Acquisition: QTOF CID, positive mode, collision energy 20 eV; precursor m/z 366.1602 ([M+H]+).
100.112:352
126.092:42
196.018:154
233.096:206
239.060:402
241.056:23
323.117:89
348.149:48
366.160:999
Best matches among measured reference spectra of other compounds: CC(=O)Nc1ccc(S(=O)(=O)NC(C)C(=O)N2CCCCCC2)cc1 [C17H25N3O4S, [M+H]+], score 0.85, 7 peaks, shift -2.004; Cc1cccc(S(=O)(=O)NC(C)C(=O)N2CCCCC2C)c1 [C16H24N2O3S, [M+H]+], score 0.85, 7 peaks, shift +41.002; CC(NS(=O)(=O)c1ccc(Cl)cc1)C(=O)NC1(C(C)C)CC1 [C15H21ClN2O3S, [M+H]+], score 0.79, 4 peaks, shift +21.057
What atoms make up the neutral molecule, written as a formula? C16H23N5O3S
For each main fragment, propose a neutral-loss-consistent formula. 239.060 C9H11N4O2S+, 233.096 C9H17N2O3S+, 100.112 C6H14N+
Substructure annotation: amide; sulfonamide; pyridine; piperidine; pyrazole
Write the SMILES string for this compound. CC(NS(=O)(=O)c1cnc2c(cnn2C)c1)C(=O)N1CCCCC1C
